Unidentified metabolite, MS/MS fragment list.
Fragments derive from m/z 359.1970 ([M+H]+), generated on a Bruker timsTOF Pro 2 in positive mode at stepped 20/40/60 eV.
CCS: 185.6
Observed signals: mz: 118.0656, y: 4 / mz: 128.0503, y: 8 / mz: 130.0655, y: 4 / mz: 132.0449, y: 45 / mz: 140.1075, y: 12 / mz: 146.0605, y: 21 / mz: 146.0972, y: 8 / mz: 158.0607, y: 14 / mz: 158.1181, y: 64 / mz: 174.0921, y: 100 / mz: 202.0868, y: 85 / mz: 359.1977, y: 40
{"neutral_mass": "358.1893", "precursor_ion": "C20H27N2O4+", "fragments": "202.0868 C12H12NO2+; 174.0921 C11H12NO+; 158.1181 C8H16NO2+; 158.0607 C10H8NO+; 146.0972 C10H12N+; 146.0605 C9H8NO+; 140.1075 C8H14NO+; 132.0449 C8H6NO+", "formula": "C20H26N2O4", "rdbe": "9", "groups": "carboxylic acid, amide, lactam, benzene ring, piperidine", "smiles": "O=C(O)CCC1CCCCN1C(=O)CCC1Cc2ccccc2NC1=O"}
